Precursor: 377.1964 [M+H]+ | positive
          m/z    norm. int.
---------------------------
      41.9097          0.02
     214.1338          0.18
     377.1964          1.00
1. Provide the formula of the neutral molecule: C22H24N4O2
2. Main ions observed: 214.1338 C13H16N3+
3. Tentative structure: CC(=O)c1cccc(NC(=O)Cn2cc(-c3ccc(C)cc3)c(N(C)C)n2)c1
4. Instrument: Orbitrap ID-X
5. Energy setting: NCE 20
